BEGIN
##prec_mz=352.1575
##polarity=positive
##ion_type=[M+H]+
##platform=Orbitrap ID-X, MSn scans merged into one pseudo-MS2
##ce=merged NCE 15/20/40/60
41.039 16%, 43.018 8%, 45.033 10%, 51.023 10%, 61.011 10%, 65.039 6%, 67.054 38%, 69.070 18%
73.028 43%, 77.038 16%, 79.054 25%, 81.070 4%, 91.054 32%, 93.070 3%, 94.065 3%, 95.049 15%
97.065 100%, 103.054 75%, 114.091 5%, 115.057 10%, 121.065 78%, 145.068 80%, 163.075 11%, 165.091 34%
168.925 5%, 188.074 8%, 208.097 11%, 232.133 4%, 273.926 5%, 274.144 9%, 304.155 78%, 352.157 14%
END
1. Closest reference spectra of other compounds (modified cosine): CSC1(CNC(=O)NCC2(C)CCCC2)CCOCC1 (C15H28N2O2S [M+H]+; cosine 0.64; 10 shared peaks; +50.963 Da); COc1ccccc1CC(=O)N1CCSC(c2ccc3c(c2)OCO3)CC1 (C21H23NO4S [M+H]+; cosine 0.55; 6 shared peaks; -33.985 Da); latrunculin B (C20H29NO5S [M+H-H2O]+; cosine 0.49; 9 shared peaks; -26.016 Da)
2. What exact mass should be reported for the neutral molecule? 351.1504
3. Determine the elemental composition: C18H25NO4S
4. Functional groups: amide, thioether, benzene ring
5. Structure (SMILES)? CSC1(CNC(=O)C2OCCOC2c2ccccc2)CCOCC1
